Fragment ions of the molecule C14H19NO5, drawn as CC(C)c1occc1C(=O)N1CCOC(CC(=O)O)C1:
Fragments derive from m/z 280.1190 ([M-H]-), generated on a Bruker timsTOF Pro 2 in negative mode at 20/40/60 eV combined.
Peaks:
ProductMz     height (%)    label
94.0428       5             C6H6O-
109.0665      85            C7H9O-
153.0555      100
196.0968      4             C10H14NO3-
280.1202      24            C14H18NO5-
